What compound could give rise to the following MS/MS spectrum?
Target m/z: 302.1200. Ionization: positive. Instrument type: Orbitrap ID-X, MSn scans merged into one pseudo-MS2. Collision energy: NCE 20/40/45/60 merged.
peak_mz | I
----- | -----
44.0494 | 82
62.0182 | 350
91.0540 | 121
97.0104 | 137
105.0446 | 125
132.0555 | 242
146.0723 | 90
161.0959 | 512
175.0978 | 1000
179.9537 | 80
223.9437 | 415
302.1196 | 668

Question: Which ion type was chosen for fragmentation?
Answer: [M+H]+
Question: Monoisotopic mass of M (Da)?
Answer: 301.1136
Question: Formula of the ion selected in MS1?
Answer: C17H20NO2S+
Question: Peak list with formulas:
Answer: 161.0959 C11H13O+, 146.0723 C10H10O+, 97.0104 C5H5S+, 91.0540 C7H7+, 44.0494 C2H6N+
Question: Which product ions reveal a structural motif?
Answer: 91.0540 = benzyl/tropylium
Question: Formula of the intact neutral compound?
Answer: C17H19NO2S
Question: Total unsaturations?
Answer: 9
Question: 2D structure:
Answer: COc1ccc(C2CCN(C(=O)Cc3cccs3)C2)cc1
